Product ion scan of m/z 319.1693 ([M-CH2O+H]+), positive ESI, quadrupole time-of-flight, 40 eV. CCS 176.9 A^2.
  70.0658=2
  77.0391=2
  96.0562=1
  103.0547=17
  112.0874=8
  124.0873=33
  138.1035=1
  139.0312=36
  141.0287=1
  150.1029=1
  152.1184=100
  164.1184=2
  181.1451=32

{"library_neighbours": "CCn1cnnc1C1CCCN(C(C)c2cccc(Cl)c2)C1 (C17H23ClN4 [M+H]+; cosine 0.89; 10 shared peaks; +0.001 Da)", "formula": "C16H24N6OS", "smiles": "Cn1cnnc1C1CCN(C(=O)Nc2ncc(C(C)(C)C)s2)CC1"}
